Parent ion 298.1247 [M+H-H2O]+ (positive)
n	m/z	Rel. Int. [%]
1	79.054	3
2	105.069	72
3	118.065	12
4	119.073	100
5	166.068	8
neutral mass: 315.1293
candidate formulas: C13H21F4NOS (0.0 ppm), C11H24ClFN3O2P (+0.4 ppm), C15H23Cl2N3 (+3.4 ppm), C18H21NO2S (-4.2 ppm); 24 CHNOPSFCl formulas within 5 ppm
formula: C18H21NO2S
smiles: CSc1ccc(C(O)CNC(=O)Cc2cccc(C)c2)cc1
instrument: Orbitrap ID-X
collision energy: NCE 60%
